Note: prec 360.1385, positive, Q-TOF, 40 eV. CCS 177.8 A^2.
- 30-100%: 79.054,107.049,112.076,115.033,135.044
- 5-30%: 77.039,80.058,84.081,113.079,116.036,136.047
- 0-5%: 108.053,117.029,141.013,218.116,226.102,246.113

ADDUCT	[M+H]+
FORMULA	C18H21N3O3S
GROUPS	amide, piperidine, furan, thiazole
SMILES	Cc1csc(NC(=O)C2CCN(C(=O)C3CC3c3ccco3)CC2)n1
